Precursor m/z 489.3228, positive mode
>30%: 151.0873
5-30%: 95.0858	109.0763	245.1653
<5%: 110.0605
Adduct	[2M+H]+
Neutral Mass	244.1576
Formula	C15H20N2O
Precursor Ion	C30H41N4O2+
Fragments	245.1653 C15H21N2O+; 151.0873 C8H11N2O+; 95.0858 C7H11+
Smiles	CC(=O)Nc1cccc(NC2CCCC3CC32)c1
Instrument	Bruker timsTOF Pro 2
Collision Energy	20/40/60 eV combined
Ccs	219.3
